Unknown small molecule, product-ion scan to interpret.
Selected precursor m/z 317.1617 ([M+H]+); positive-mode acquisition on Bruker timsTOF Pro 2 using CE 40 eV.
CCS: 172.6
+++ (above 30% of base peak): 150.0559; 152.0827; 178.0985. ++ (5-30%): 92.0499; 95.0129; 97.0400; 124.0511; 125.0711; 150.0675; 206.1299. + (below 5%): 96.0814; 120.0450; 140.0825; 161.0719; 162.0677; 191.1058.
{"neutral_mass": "316.1535", "precursor_ion": "C16H21N4O3+", "fragments": "206.1299 C11H16N3O+; 178.0985 C9H12N3O+; 152.0827 C7H10N3O+; 150.0675 C7H8N3O+; 150.0559 C8H8NO2+; 124.0511 C5H6N3O+; 95.0129 C5H3O2+; 92.0499 C6H6N+", "formula": "C16H20N4O3", "rdbe": "9", "groups": "amide, aniline nitrogen, piperidine, furan", "smiles": "CCn1ccnc(N2CCC(NC(=O)c3ccco3)CC2)c1=O"}
